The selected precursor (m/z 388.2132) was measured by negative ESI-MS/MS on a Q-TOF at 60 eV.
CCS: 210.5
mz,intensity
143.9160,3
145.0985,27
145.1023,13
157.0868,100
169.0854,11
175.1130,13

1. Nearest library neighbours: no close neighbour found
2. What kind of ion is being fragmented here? [M-H]-
3. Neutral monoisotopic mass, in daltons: 389.2202
4. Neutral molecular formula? C22H31NO5
5. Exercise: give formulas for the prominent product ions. 175.1130 C12H15O-; 169.0854 C9H13O3-; 157.0868 C8H13O3-; 145.1023 C11H13-
6. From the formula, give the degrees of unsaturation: 8
7. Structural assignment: C(=O)(O)C(CNC(=O)C1(c2ccccc2C)CCOCC1)CC1CCOCC1
8. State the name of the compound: 3-{[4-(2-methylphenyl)oxan-4-yl]formamido}-2-[(oxan-4-yl)methyl]propanoic acid
